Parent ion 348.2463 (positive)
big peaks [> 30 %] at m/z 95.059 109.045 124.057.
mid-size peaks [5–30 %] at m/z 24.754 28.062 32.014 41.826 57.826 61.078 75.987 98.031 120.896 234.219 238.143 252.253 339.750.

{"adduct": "[M+H]+", "formula": "C20H30FN3O", "fragments": "124.057 C7H7FN+, 109.045 C7H6F+", "smiles": "CC1CCN(CC2CCCN(C(C(N)=O)c3ccc(F)cc3)C2)CC1", "name": "2-(4-fluorophenyl)-2-{3-[(4-methylpiperidin-1-yl)methyl]piperidin-1-yl}acetamide", "instrument": "Bruker timsTOF Pro 2", "collision_energy": "60 eV", "ccs": "191.0"}
